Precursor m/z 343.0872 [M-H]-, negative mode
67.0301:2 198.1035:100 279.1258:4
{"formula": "C16H16N4O3S", "fragments": "198.1035 C12H12N3-", "smiles": "O=S(=O)(Cc1ccon1)N1CC(n2ccnc2)Cc2ccccc21", "instrument": "Bruker timsTOF Pro 2", "collision_energy": "20 eV", "ccs": "171.9"}
